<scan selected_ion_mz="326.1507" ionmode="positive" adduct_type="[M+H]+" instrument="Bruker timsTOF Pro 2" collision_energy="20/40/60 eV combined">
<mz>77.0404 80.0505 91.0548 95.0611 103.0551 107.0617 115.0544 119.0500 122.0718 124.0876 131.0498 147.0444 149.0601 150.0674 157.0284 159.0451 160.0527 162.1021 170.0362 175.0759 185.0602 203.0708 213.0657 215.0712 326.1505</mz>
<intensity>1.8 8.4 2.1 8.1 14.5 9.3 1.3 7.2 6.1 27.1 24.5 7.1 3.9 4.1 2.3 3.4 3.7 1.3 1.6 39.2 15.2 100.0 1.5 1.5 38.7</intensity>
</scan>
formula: C18H19N3O3
smiles: O=C(C1CC1c1ccc2c(c1)OCCO2)N1CCc2[nH]ncc2C1
